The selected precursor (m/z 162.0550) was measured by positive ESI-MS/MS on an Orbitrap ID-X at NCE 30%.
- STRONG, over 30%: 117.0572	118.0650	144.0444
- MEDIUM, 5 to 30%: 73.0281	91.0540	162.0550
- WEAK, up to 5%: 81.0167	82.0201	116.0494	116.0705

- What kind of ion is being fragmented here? [M+H]+
- Top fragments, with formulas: 144.0444 C9H6NO+; 118.0650 C8H8N+; 117.0572 C8H7N+
- Identify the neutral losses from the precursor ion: H2O (water) to 144.0444; CO2 (carbon dioxide) to 118.0650
- Chemical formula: C9H7NO2
- IHD? 7
- Putative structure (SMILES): O=C(O)c1ccn2ccccc12
- Structure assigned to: Indolizine-1-carboxylic acid
